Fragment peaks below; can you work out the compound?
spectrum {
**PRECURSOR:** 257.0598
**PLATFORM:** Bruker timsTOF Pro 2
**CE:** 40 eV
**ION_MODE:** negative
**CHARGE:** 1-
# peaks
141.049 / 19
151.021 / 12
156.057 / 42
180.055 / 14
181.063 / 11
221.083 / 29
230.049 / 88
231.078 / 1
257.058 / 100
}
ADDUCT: [M-H]-
FORMULA: C13H11ClN4
NAME: 2-[(3-chlorophenyl)methyl]-1H-imidazo[4,5-b]pyridin-5-amine
SMILES: Nc1ccc2[nH]c(Cc3cccc(Cl)c3)nc2n1
